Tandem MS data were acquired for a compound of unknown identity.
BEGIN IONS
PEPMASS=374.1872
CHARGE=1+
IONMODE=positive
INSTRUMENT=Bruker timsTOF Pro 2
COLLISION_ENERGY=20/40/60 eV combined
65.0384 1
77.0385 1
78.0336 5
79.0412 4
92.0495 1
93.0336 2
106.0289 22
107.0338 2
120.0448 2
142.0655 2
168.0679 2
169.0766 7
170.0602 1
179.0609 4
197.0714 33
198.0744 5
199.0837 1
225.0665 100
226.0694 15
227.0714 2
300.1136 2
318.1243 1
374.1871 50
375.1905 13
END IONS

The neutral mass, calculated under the [M+H]+ assumption, is 374.1872 - 1.0073 = 373.1799 Da.
10 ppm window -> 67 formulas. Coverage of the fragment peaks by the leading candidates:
C10H22F3N9O3 +0.4 ppm, 71%
C20H24FN3O3 -0.7 ppm, 77%
C23H23N3O2 +2.4 ppm, 79%
C10H25F2N9O2S -5.6 ppm, 69%
Parsimony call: C23H23N3O2 (+2.4 ppm, RDBE 14) beats C20H24FN3O3, which covers the fragments equally but needs more heteroatom kinds.
Taking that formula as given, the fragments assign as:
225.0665 C13H9N2O2+, loss of C10H15N
197.0714 C12H9N2O+, loss of C11H15NO
169.0766 C11H9N2+, loss of C12H15NO2
106.0289 C6H4NO+, loss of C17H20N2O
78.0336 C5H4N+, loss of C18H20N2O2
Annotation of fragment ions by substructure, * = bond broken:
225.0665 *C(=O)c1cccc(NC(=O)c2ccncc2)c1
197.0714 *c1cccc(NC(=O)c2ccncc2)c1
106.0289 *C(=O)c1ccncc1
78.0336 *c1ccncc1
Conclusion: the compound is CCCCN(C(=O)c1cccc(NC(=O)c2ccncc2)c1)c1ccccc1, formula C23H23N3O2.
